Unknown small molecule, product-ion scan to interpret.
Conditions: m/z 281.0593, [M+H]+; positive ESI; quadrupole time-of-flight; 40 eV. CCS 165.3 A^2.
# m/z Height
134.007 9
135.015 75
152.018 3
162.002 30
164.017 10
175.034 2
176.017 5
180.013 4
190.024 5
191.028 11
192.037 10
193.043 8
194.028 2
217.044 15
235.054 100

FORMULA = C12H12N2O4S
RDBE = 8
SMILES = CC(O)(CNC(=O)c1cnc2ccsc2c1)C(=O)O
NAME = 2-hydroxy-2-methyl-3-({thieno[3,2-b]pyridin-6-yl}formamido)propanoic acid
